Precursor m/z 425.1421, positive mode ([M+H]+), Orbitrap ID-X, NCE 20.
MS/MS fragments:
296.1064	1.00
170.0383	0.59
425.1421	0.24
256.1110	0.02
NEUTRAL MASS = 424.1351
FORMULA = C17H24N6O3S2
SMILES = Cc1nnc(SCC(=O)Nc2ccccc2N2CCN(S(C)(=O)=O)CC2)n1C
